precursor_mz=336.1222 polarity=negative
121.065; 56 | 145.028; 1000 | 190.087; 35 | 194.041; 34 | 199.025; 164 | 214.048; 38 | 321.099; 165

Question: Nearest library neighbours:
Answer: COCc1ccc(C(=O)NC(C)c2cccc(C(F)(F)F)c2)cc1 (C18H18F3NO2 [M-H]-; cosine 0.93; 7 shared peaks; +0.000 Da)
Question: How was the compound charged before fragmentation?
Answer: [M-H]-
Question: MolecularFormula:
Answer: C18H18F3NO2
Question: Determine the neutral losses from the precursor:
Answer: CH3 (a methyl radical) to 321.099
Question: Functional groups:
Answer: amide; methoxy; benzene ring; trifluoromethyl
Question: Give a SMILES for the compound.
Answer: COCc1cccc(C(=O)NC(C)c2ccc(C(F)(F)F)cc2)c1
Question: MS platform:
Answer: Bruker timsTOF Pro 2
Question: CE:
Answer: 40 eV
Question: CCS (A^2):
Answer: 183.8
